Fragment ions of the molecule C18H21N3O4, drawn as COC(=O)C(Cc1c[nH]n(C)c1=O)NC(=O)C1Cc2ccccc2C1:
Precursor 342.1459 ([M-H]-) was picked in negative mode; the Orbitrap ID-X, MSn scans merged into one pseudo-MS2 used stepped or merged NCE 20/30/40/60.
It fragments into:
40.0191[22] <C2H2N->;41.9983[134] <CNO->;65.9985[80] <C3NO->;82.0172[199] <C3H2N2O->;84.0091[45] <C3H2NO2->;97.0407[332] <C4H5N2O->;115.0553[343] <C9H7->;140.0506[31] <C10H6N->;143.0502[24] <C10H7O->;156.0819[40] <C11H10N->;172.0768[434] <C11H10NO->;182.0610[28] <C12H8NO->;200.0717[999] <C12H10NO2->;232.0977[268] <C13H14NO3->;342.1456[127] <C18H20N3O4->
